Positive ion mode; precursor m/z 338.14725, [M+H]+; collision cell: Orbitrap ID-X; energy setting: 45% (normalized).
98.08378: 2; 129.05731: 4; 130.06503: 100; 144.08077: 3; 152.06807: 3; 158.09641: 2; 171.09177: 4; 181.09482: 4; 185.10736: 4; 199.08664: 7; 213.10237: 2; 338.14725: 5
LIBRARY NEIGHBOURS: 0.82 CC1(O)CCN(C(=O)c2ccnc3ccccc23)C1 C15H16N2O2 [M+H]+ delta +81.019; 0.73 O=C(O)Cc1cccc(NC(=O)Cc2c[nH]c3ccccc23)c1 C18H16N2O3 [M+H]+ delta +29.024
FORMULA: C17H18F3N3O
FRAGMENTS: 199.08664 C12H11N2O+, 185.10736 C12H13N2+, 130.06503 C9H8N+
SMILES: CC1CN(C(=O)c2ccnc3ccccc23)CCN1CC(F)(F)F
